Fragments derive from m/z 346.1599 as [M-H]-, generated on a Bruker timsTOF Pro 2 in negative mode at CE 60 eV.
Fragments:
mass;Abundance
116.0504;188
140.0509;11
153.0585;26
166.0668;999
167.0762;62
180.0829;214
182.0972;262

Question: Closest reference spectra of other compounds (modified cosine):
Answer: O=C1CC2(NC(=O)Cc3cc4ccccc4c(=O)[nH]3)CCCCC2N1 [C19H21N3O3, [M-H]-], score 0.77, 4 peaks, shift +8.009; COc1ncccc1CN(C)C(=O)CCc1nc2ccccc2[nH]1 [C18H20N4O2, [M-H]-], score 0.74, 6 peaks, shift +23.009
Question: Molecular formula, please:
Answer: C18H25N3O2S
Question: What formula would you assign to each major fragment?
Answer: 182.0972 C13H12N-, 180.0829 C13H10N-, 166.0668 C12H8N-, 116.0504 C8H6N-
Question: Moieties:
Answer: sulfonamide; benzene ring; indole
Question: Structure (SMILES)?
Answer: O=S(=O)(N(CC)CC)N1CC=C(c2c(C)[nH]c3ccccc23)CC1
